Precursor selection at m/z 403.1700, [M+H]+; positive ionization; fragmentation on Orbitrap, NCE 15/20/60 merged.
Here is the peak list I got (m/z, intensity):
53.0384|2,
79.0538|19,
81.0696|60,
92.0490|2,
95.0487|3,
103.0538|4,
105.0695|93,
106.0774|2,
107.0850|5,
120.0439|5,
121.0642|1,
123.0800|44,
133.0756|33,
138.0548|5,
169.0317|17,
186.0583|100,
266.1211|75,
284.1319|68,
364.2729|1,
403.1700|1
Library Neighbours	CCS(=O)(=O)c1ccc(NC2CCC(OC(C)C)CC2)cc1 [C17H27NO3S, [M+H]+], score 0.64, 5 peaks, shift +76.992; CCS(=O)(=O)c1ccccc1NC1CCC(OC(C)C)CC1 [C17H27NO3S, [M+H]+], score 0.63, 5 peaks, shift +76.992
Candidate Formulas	C21H24ClFN4O (+1.1 ppm), C21H32ClFS2 (+2.3 ppm), C21H26N2O4S (+3.5 ppm), C13H22N8O7 (+3.9 ppm), C11H24F2N8O4S (+4.5 ppm); 67 CHNOPSFCl formulas within 5 ppm
Formula	C21H26N2O4S
Rdbe	10
Smiles	Cc1ccc(C)c(S(=O)(=O)NC2CCCC(OC(=O)Nc3ccccc3)C2)c1
